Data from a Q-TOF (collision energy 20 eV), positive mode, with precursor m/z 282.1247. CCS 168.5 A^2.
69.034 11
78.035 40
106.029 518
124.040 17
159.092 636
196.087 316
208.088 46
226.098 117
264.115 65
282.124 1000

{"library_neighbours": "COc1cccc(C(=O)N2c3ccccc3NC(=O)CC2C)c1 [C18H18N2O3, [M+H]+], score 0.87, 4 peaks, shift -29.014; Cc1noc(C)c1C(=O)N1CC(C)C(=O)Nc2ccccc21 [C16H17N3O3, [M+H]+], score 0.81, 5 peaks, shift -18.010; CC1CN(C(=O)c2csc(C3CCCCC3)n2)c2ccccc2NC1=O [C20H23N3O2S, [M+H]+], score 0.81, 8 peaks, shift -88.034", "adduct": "[M+H]+", "formula": "C16H15N3O2", "precursor_ion": "C16H16N3O2+", "fragments": "196.087 C12H10N3+, 159.092 C10H11N2+, 106.029 C6H4NO+", "smiles": "CC1CN(C(=O)c2cccnc2)c2ccccc2NC1=O"}
